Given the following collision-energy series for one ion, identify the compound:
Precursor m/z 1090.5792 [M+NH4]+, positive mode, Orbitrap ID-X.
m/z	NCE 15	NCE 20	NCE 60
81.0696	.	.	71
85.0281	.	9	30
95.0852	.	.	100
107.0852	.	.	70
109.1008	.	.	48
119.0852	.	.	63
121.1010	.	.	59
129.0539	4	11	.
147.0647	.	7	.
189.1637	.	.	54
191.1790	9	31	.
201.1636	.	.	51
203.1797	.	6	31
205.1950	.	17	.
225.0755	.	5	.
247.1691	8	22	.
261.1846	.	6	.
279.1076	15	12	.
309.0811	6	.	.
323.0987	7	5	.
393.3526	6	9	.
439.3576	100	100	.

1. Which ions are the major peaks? 279.1076 C11H19O8+, 129.0539 C6H9O3+, 85.0281 C4H5O2+, 81.0696 C6H9+
2. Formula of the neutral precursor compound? C53H84O22
3. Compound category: Lipids and lipid-like molecules > Prenol lipids > Terpene glycosides
4. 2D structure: CC1OC(OC2C(O)COC(OC3C(OC4CCC5(C)C(CCC6(C)C5CC=C5C7CC(C)(C)CCC7(C(=O)OC7OC(CO)C(O)C(O)C7O)CCC56C)C4(C)C)OC(C(=O)O)C(O)C3O)C2O)C(O)C(O)C1O
